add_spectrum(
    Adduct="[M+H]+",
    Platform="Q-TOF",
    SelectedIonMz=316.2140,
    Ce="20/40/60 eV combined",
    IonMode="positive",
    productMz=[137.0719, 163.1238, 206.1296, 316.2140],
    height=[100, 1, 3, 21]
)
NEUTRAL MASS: 315.2059
FORMULA: C17H25N5O
FRAGMENTS: 137.0719 C7H9N2O+
SMILES: CCn1ccnc1C1CCCCN1C(=O)c1c(C)nn(C)c1C
NAME: 2-(1-ethyl-1H-imidazol-2-yl)-1-(1,3,5-trimethyl-1H-pyrazole-4-carbonyl)piperidine
